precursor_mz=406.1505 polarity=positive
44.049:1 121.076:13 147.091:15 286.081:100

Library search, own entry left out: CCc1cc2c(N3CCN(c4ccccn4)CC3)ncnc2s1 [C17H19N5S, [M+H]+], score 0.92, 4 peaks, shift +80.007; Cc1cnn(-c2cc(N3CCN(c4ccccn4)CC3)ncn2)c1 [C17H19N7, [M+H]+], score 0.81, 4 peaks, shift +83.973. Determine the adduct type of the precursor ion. [M+H]+. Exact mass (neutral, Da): 405.1423. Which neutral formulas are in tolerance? C22H20FN5S (+2.2 ppm), C16H27F4NO2S2 (+3.2 ppm), C18H20FN5O5 (-4.0 ppm), C22H15N9 (-4.5 ppm), C10H20F4N9O2P (+4.6 ppm); 66 CHNOPSFCl formulas within 5 ppm. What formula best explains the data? C22H20FN5S. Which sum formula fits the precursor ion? C22H21FN5S+. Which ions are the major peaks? 286.081 C15H13FN3S+; 147.091 C9H11N2+; 121.076 C7H9N2+. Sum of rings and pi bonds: 15. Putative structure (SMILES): Cc1sc2ncnc(N3CCN(c4ccccn4)CC3)c2c1-c1ccc(F)cc1. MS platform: Orbitrap ID-X. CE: NCE 45%.
